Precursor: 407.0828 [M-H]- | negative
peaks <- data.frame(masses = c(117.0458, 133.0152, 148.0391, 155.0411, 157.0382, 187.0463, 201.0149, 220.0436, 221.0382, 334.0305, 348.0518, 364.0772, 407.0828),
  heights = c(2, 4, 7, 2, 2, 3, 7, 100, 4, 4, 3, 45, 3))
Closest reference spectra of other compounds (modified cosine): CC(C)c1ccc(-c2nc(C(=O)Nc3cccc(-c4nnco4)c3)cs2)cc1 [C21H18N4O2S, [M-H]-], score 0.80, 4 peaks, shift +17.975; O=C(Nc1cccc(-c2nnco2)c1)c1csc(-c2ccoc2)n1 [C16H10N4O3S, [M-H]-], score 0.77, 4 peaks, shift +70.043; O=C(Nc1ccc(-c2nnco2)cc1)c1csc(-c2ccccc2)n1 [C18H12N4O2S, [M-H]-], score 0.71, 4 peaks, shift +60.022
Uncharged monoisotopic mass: 408.0892
Which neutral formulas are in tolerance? C14H22Cl2N6O2S (-0.3 ppm), C20H16N4O4S (+2.1 ppm), C23H12F4N2O (+3.7 ppm), C16H26ClN2O2PS2 (+9.5 ppm), C10H19F3N6O4S2 (+9.7 ppm); 225 CHNOPSFCl formulas within 10 ppm
Provide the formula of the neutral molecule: C20H16N4O4S
What's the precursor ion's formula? C20H15N4O4S-
MS2 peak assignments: 221.0382 C10H9N2O2S-; 220.0436 C11H10NO2S-
Which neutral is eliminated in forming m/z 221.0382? C10H6N2O2
double_bond_equivalents: 15
What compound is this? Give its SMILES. COc1cccc(-c2nc(C(=O)Nc3cccc(-c4nnco4)c3)cs2)c1OC
Instrument: Bruker timsTOF Pro 2
Which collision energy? 40 eV
Collision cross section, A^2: 206.7
